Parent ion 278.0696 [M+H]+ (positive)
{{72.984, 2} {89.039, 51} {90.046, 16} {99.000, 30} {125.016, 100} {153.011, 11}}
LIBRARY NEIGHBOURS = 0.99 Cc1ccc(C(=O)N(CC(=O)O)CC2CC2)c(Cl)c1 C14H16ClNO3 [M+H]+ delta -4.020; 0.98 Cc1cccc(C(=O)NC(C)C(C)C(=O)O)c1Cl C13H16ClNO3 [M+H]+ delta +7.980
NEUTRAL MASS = 277.0618
FORMULA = C13H12ClN3O2
PRECURSOR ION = C13H13ClN3O2+
SMILES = Cc1cc(NC(=O)c2cccc(C)c2Cl)nc(=O)[nH]1
NAME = 2-chloro-3-methyl-N-(6-methyl-2-oxo-1,2-dihydropyrimidin-4-yl)benzamide
INSTRUMENT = Bruker timsTOF Pro 2
COLLISION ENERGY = 60 eV
CCS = 161.8
